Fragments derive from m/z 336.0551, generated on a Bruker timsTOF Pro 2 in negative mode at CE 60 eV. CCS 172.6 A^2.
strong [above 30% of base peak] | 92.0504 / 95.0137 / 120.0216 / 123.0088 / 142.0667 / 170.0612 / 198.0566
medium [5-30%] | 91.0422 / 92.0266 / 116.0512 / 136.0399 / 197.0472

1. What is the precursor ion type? [M-H]-
2. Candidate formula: C15H15NO6S
3. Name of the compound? 3-(2,5-dimethoxybenzenesulfonamido)benzoic acid
4. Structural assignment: COc1ccc(OC)c(S(=O)(=O)Nc2cccc(C(=O)O)c2)c1
